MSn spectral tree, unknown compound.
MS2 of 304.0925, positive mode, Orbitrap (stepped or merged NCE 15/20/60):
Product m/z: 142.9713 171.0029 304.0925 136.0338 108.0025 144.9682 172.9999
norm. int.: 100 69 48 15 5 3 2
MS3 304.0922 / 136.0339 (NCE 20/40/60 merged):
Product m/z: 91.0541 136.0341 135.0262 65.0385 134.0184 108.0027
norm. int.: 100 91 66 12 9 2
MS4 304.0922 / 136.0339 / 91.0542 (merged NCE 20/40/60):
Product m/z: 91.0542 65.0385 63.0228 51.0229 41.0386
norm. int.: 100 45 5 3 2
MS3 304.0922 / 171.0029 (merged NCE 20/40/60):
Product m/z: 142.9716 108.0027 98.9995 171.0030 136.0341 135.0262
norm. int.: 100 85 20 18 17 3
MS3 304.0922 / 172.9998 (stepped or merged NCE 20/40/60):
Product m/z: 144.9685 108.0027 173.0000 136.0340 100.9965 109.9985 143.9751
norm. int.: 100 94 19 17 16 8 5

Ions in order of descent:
C17H19ClNS+, minus C9H11ClN gives C8H8S+, minus CHS gives C7H7+
C17H19ClNS+, minus C9H11N gives C8H8ClS+
1. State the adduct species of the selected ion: [M+H]+
2. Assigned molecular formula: C17H18ClNS
3. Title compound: 4-chlorophenyl 2-(3,4-dihydro-2(1H)-isoquinolinyl)ethyl sulfide
4. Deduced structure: Clc1ccc(SCCN2CCc3ccccc3C2)cc1
